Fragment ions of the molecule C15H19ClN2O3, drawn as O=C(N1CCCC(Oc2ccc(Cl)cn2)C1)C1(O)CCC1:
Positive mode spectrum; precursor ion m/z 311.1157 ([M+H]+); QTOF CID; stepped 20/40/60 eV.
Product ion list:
84.082 86
110.061 2
136.076 2
164.108 13
182.118 100
